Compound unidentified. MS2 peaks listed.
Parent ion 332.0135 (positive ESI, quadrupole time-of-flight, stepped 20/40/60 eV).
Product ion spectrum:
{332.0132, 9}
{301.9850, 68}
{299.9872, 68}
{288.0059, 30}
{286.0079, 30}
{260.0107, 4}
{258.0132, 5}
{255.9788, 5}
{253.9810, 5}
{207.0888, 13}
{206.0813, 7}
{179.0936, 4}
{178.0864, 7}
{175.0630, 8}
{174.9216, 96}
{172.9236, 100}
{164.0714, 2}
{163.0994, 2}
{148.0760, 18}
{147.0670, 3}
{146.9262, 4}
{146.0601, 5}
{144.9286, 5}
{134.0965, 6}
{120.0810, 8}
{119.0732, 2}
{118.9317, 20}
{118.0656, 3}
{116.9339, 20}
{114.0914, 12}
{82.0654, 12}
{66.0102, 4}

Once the [M+H]+ adduct is accounted for, M = 332.0135 - 1.0073 = 331.0062 Da.
Allowing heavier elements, C12H14BrNO5 fits at +2.1 ppm (RDBE 6).
With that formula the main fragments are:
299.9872 C11H11BrNO4+, loss of methanol (CH4O)
286.0079 C11H13BrNO3+, loss of formic acid (or H2O + CO) (CH2O2)
207.0888 C11H13NO3+, loss of CH2BrO2
172.9236 C5H2BrO2+, loss of C7H13NO3
116.9339 C3H2Br+, loss of C9H13NO5
114.0914 C6H12NO+, loss of C6H3BrO4
82.0654 C5H8N+, loss of C7H7BrO5
The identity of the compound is COCC1(C(=O)O)CCCN1C(=O)c1coc(Br)c1, formula C12H14BrNO5.
